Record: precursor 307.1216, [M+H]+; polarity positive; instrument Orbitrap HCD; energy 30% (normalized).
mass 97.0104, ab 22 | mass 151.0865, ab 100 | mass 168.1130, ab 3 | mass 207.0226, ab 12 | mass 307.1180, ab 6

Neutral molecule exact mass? 306.1150
Formula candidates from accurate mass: C14H18N4O2S (-2.4 ppm), C8H17F3N4O5 (-2.6 ppm), C13H23Cl2F3 (+4.7 ppm); 22 CHNOPSFCl formulas within 5 ppm
Chemical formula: C14H18N4O2S
Which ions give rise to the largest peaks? 168.1130 C8H14N3O+; 151.0865 C8H11N2O+; 97.0104 C5H5S+
Output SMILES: Cn1nc(CNC(=O)NCc2cccs2)c2c1CCOC2
